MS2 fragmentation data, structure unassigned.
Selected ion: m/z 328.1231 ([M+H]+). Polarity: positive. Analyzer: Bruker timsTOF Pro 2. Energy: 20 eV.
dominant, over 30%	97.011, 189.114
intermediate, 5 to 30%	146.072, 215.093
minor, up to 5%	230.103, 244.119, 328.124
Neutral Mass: 327.1154
Precursor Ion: C16H18N5OS+
Fragments: 244.119 C12H14N5O+; 215.093 C11H11N4O+; 189.114 C10H13N4+; 146.072 C8H8N3+; 97.011 C5H5S+
Formula: C16H17N5OS
Rdbe: 11
Groups: aniline nitrogen, nitrile, urea, pyridine, piperazine, thiophene
Smiles: N#Cc1ccnc(N2CCN(C(=O)NCc3cccs3)CC2)c1
